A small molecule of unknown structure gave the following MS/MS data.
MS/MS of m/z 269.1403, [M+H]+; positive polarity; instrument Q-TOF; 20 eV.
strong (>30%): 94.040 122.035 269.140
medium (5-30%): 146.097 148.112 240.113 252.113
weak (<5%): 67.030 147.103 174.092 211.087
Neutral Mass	268.1324
Precursor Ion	C15H17N4O+
Fragments	252.113 C15H14N3O+; 122.035 C5H4N3O+; 94.040 C4H4N3+
Neutral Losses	H3N (ammonia) to 252.113
Formula	C15H16N4O
Rdbe	10
Groups	amide; aniline nitrogen; benzene ring
Smiles	Cc1ccc2c(c1)N(C(=O)c1nccnc1N)CCC2
